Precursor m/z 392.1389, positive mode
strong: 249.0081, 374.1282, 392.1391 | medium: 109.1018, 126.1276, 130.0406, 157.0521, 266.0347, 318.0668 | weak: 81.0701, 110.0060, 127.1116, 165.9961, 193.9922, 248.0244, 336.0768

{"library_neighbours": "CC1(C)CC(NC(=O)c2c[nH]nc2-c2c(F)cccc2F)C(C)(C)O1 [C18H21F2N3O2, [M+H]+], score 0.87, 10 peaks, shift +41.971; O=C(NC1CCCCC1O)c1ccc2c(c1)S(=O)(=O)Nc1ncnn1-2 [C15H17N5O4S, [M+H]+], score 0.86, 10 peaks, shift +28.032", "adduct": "[M+H]+", "candidate_formulas": "C17H21N5O4S (+0.5 ppm), C12H28Cl2N5O3P (+2.4 ppm), C20H20F3N3S (-3.5 ppm); 123 CHNOPSFCl formulas within 10 ppm", "formula": "C17H21N5O4S", "fragments": "374.1282 C17H20N5O3S+, 318.0668 C13H12N5O3S+, 249.0081 C9H5N4O3S+, 126.1276 C8H16N+, 109.1018 C8H13+", "smiles": "CC1(C)CC(NC(=O)c2ccc3c(c2)S(=O)(=O)Nc2ncnn2-3)C(C)(C)O1", "instrument": "Bruker timsTOF Pro 2", "collision_energy": "20/40/60 eV combined", "ccs": "196.9"}
